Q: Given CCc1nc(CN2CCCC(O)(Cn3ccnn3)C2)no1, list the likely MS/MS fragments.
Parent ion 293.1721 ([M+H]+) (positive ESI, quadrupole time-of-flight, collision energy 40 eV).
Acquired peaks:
strong (>30%): 96.0813 [C6H10N+] 98.0603 [C5H8NO+] 110.0969 [C7H12N+] 112.0761 [C6H10NO+] 126.0919 [C7H12NO+] 195.1247 [C9H15N4O+] 206.1297 [C11H16N3O+]
medium (5-30%): 84.0811 [C5H10N+] 99.0679 108.0813 [C7H10N+] 135.0925 [C8H11N2+] 151.0872 [C8H11N2O+]
